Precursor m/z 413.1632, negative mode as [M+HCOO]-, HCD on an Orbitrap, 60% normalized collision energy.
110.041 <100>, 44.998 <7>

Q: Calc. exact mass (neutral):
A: 368.1649
Q: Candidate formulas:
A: C20H21FN4O2 (+0.4 ppm), C13H21FN10S (-1.5 ppm), C13H18F2N10O (+4.6 ppm); 36 CHNOPSFCl formulas within 5 ppm
Q: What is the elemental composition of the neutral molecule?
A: C20H21FN4O2
Q: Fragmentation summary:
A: 110.041 C6H5FN-
Q: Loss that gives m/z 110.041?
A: C15H17N3O4
Q: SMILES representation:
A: O=C(Nc1ccc(F)cc1)NC1CCN(C(=O)N2CCc3ccccc32)C1
